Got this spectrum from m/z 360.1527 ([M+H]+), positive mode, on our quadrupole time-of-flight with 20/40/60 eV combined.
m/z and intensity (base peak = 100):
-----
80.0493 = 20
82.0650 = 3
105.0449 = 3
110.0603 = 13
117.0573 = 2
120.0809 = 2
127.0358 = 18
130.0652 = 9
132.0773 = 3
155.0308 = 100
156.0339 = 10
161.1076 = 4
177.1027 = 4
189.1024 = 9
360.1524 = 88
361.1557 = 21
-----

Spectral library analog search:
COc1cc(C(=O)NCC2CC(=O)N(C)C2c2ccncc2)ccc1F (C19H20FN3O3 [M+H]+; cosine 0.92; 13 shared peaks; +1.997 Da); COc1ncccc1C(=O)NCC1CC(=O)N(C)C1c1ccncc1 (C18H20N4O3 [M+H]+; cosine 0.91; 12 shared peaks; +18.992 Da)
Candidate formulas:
C22H21N3S (-0.5 ppm), C12H26ClN3O7 (-1.4 ppm), C19H19F2N3O2 (+2.5 ppm), C10H25N5O7S (-5.7 ppm), C12H24F2N3O5P (+9.1 ppm); 72 CHNOPSFCl formulas within 10 ppm
Formula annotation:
C19H19F2N3O2
Formula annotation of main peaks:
189.1024 C11H13N2O+; 177.1027 C10H13N2O+; 161.1076 C10H13N2+; 155.0308 C8H5F2O+; 130.0652 C9H8N+; 127.0358 C7H5F2+; 110.0603 C6H8NO+; 80.0493 C5H6N+
Which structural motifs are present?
amide, lactam, benzene ring, pyridine, aryl fluoride
What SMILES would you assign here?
c1c(C)c(F)cc(F)c1C(=O)NCC1CC(=O)N(C)C1c1ccncc1
